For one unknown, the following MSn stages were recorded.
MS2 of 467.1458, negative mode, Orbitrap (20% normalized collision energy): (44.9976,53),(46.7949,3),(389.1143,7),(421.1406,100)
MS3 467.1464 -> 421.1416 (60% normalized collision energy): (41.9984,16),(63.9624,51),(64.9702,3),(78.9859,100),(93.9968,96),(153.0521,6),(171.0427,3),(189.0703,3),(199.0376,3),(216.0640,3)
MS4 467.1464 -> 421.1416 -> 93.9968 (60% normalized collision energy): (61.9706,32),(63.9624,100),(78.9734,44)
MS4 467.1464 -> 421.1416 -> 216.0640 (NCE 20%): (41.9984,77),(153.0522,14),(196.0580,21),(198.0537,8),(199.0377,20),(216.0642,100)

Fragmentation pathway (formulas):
C19H26F3N2O6S- -(CH2O2)-> C18H24F3N2O4S- -(C17H20F3NO2)-> CH4NO2S-
C19H26F3N2O6S- -(CH2O2)-> C18H24F3N2O4S- -(C8H15NO3S)-> C10H9F3NO-
ADDUCT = [M+HCOO]-
FORMULA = C18H25F3N2O4S
SMILES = COC1(CNC(=O)CCc2ccc(C(F)(F)F)cc2)CCN(S(C)(=O)=O)CC1
